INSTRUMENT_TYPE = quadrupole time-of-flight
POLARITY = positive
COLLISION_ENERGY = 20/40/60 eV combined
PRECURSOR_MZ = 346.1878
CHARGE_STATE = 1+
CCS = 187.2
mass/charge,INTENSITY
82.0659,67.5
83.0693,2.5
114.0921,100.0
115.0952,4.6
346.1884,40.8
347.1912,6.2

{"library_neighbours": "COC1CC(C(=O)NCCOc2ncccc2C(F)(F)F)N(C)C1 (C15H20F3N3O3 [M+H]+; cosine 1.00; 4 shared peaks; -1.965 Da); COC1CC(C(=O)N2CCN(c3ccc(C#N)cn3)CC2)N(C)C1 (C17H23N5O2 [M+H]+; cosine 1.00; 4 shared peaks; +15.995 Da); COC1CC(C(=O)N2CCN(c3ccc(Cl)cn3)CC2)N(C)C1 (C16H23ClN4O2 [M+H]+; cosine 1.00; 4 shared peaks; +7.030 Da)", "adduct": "[M+H]+", "formula": "C17H23N5O3", "precursor_ion": "C17H24N5O3+", "fragments": "114.0921 C6H12NO+; 82.0659 C5H8N+", "smiles": "COC1CC(C(=O)NCc2nc(COc3ccccc3)n[nH]2)N(C)C1"}
